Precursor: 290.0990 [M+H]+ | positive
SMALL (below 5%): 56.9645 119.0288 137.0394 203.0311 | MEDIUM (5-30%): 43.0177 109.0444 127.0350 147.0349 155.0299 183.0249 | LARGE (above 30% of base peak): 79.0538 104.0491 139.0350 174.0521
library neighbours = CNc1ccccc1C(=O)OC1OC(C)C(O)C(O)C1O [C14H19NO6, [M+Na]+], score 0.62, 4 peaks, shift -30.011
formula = C13H14F3NO3
smiles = CCOC(=O)C(NC(C)=O)(c1ccccc1)C(F)(F)F
instrument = Orbitrap ID-X
collision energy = 60% (normalized)
